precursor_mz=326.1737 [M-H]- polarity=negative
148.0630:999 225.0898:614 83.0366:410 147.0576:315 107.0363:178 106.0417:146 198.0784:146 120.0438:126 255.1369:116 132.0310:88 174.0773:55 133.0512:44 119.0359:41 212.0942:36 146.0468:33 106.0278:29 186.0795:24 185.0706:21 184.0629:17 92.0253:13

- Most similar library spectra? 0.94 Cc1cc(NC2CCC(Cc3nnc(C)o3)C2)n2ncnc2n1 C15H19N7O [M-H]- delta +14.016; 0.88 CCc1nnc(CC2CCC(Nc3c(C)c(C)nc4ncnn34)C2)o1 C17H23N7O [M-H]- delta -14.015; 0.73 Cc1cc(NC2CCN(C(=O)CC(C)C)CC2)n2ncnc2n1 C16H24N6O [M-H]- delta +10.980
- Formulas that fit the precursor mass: C16H21N7O (+0.7 ppm), C13H30FN3OS2 (-1.4 ppm), C13H25N7OS (-9.6 ppm); 29 CHNOPSFCl formulas within 10 ppm
- Elemental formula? C16H21N7O
- Ion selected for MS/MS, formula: C16H20N7O-
- MS2 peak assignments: 198.0784 C10H8N5-; 148.0630 C6H6N5-; 147.0576 C8H7N2O-
- RDBE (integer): 10
- SMILES: CCc1nnc(CC2CCC(Nc3cc(C)nc4ncnn34)C2)o1
- Instrument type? Bruker timsTOF Pro 2
- Which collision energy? 60 eV
- Collision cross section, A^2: 178.1
